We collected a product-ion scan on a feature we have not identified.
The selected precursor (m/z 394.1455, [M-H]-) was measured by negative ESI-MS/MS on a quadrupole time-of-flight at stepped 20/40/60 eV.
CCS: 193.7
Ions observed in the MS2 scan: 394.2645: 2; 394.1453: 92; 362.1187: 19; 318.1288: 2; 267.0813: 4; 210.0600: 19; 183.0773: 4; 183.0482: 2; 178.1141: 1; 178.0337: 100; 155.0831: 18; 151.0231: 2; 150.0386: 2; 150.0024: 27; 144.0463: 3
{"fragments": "362.1187 C17H20N3O4S-; 210.0600 C10H12NO2S-; 178.0337 C9H8NOS-; 155.0831 C7H11N2O2-; 150.0024 C7H4NOS-", "neutral_losses": "CH4O (methanol) to 362.1187", "formula": "C18H25N3O5S", "groups": "ester; amide; alcohol; methoxy; tertiary amine; piperidine; thiophene", "smiles": "COC(=O)c1c(NC(=O)CN2CCC(O)(C(N)=O)CC2)sc2c1CCCC2", "name": "methyl 2-[2-(4-carbamoyl-4-hydroxypiperidin-1-yl)acetamido]-4,5,6,7-tetrahydro-1-benzothiophene-3-carboxylate"}
